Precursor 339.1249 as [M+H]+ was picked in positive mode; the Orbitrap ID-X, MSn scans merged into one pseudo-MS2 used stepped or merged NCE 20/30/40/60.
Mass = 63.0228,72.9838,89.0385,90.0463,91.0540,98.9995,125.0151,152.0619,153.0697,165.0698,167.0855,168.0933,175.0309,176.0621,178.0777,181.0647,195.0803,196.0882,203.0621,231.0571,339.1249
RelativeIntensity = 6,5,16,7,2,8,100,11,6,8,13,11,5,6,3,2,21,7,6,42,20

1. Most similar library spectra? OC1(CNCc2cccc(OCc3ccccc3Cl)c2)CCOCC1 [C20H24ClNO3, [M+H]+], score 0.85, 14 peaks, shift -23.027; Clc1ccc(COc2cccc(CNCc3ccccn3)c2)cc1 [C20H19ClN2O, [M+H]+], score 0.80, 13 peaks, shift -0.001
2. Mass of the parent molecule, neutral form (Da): 338.1186
3. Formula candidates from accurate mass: C21H14N4O (+2.6 ppm), C20H19ClN2O (-2.9 ppm), C21H22S2 (+3.9 ppm); 37 CHNOPSFCl formulas within 5 ppm
4. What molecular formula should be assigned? C20H19ClN2O
5. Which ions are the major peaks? 231.0571 C14H12ClO+; 195.0803 C14H11O+; 167.0855 C13H11+; 125.0151 C7H6Cl+; 89.0385 C7H5+
6. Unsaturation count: 12
7. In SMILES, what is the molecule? c1(OCc2ccccc2Cl)cccc(CNCc2cccnc2)c1
